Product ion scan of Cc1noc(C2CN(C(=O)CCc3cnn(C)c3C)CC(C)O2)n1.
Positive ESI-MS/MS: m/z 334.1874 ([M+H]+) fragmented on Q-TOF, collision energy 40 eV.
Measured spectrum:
109.0766 100 C6H9N2+
151.0870 10 C8H11N2O+
100.0761 6 C5H10NO+
184.1083 4 C8H14N3O2+
97.0765 3 C5H9N2+
